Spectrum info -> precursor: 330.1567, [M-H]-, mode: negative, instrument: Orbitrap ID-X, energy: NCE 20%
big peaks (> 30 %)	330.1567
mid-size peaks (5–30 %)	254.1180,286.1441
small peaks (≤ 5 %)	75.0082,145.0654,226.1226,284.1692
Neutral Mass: 331.1644
Formula: C16H21N5O3
